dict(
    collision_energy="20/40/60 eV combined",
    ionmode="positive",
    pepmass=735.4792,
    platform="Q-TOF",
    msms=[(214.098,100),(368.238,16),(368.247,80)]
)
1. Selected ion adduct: [2M+H]+
2. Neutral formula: C21H29N5O
3. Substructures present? amide, tertiary amine, aniline nitrogen, benzene ring, piperidine, pyrazole
4. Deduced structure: Cn1cc(CNc2ccc(C(=O)NCC3CCN(C4CC4)CC3)cc2)cn1
